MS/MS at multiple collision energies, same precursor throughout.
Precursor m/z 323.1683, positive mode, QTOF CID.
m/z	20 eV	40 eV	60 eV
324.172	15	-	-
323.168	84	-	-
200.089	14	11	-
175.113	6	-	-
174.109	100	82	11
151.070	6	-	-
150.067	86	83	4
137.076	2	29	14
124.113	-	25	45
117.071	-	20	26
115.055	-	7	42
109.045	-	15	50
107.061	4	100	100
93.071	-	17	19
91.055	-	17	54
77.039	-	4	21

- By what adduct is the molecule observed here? [M+H]+
- Determine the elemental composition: C16H20F2N4O
- Identify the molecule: 3',3'-difluoro-N-[2-(pyrazin-2-yl)ethyl]-8-azaspiro[bicyclo[3.2.1]octane-3,1'-cyclopropane]-8-carboxamide
- Suggested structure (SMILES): O=C(NCCc1cnccn1)N1C2CCC1CC1(C2)CC1(F)F
